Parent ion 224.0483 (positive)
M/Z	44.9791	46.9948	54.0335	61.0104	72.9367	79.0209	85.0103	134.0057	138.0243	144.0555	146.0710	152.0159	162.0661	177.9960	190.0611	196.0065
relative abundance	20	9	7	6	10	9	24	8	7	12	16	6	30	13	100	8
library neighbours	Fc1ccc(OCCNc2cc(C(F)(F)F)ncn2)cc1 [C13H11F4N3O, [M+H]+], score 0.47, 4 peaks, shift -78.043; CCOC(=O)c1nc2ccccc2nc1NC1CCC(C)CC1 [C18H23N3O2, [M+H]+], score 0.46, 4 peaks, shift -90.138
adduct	[M+H]+
neutral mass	223.0415
formula	C9H9N3O2S
precursor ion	C9H10N3O2S+
instrument	Orbitrap ID-X
collision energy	NCE 60%
